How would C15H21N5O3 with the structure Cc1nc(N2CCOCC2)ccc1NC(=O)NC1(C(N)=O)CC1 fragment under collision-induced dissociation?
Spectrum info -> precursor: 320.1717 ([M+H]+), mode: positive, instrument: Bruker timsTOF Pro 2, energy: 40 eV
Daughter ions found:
220.109 : 99 (C11H14N3O2+)
218.093 : 4 (C11H12N3O2+)
202.098 : 5 (C11H12N3O+)
176.082 : 100 (C9H10N3O+)
175.074 : 2
174.066 : 5 (C9H8N3O+)
149.071 : 2 (C8H9N2O+)
148.087 : 3 (C8H10N3+)
133.040 : 9 (C7H5N2O+)
105.045 : 3 (C6H5N2+)
Collision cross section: 180.1
